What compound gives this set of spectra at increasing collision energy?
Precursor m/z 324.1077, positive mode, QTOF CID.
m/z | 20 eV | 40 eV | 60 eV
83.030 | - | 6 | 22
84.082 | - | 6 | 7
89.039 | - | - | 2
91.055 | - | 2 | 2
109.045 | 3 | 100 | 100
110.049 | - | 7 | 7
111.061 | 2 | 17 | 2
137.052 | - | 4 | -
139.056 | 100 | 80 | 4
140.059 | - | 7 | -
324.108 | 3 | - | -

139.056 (C8H8FO+) rules the low-energy spectrum, and 109.045 (C7H6F+) rules the high-energy one.
Adduct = [M+H-NH3]+
Formula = C16H21FN2O3S
Smiles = COc1ccc(F)cc1CSCC(=O)N1CCCCC1C(N)=O
